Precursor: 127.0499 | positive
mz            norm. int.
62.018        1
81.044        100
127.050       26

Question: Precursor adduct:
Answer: [M+H]+
Question: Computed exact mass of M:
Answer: 126.0429
Question: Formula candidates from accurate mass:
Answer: C5H6N2O2 (-2.4 ppm)
Question: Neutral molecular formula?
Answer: C5H6N2O2
Question: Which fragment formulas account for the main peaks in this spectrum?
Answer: 81.044 C4H5N2+
Question: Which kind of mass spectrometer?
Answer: Orbitrap ID-X
Question: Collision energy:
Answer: NCE 20
